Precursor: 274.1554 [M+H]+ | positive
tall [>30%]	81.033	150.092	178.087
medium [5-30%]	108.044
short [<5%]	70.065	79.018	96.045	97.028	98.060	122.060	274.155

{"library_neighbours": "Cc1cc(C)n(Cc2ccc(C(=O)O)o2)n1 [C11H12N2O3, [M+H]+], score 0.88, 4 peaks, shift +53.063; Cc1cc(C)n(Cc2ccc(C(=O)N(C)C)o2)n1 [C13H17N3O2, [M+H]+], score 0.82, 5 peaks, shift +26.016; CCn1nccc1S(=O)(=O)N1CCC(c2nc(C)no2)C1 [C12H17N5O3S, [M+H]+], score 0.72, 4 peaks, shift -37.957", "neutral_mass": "273.1477", "candidate_formulas": "C15H19N3O2 (+1.5 ppm), C12H23ClF3N (+3.7 ppm), C10H20ClN7 (+4.6 ppm); 12 CHNOPSFCl formulas within 10 ppm", "formula": "C15H19N3O2", "fragments": "178.087 C10H12NO2+; 150.092 C9H12NO+; 108.044 C6H6NO+; 98.060 C5H8NO+; 81.033 C5H5O+; 70.065 C4H8N+", "diagnostic_ions": "70.065 = pyrrolinium (proline/pyrrolidine immonium)", "smiles": "Cc1cc(C)n(Cc2ccc(C(=O)N3CCCC3)o2)n1", "instrument": "Bruker timsTOF Pro 2", "collision_energy": "stepped 20/40/60 eV", "ccs": "162.6"}
